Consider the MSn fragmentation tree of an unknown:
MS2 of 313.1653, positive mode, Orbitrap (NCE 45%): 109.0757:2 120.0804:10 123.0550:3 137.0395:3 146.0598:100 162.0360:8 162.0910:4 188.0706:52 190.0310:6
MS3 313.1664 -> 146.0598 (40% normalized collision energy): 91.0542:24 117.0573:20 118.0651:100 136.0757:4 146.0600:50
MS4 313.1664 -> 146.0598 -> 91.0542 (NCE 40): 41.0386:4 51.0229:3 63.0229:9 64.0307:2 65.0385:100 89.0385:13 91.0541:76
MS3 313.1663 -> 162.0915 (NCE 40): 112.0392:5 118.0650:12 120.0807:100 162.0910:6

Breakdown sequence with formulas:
C17H21N4O2+ -(C8H13N3O)-> C9H8NO+ -(C2HNO)-> C7H7+
C17H21N4O2+ -(C7H9N3O)-> C10H12NO+
adduct	[M+H]+
formula	C17H20N4O2
smiles	CCc1nn(C)cc1NC(=O)c1ccc2c(c1)CCN2C(C)=O
